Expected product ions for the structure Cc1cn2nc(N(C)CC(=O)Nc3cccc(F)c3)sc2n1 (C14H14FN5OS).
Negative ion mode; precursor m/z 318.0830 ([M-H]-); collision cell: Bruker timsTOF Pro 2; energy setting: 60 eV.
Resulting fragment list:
70.983 12
71.992 3
83.992 6
90.036 9
95.023 2
96.988 21
106.042 14
110.041 51
111.002 14
112.010 100
119.037 41
120.044 35
135.036 33
150.035 3
Ion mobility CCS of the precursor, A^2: 177.0
